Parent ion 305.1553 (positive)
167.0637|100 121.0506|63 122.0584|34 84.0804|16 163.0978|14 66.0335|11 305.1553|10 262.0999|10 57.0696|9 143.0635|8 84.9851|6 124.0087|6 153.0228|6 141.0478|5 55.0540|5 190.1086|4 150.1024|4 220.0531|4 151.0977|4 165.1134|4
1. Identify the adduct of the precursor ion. [M+H]+
2. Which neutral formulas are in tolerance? C13H24F4OS (-1.2 ppm), C14H20N6S (+3.3 ppm), C13H22ClFN4O (+4.6 ppm); 14 CHNOPSFCl formulas within 5 ppm
3. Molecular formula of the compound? C14H20N6S
4. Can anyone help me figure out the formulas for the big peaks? 262.0999 C11H14N6S+; 220.0531 C8H8N6S+; 66.0335 C4H4N+; 57.0696 C4H9+; 55.0540 C4H7+
5. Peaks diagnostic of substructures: 57.0696 = butyl cation
6. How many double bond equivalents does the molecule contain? 8
7. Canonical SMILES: CC(C)Cc1cc(-c2nn3c(CC(C)C)nnc3s2)n[nH]1
8. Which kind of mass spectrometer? Orbitrap ID-X
9. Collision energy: 60% (normalized)
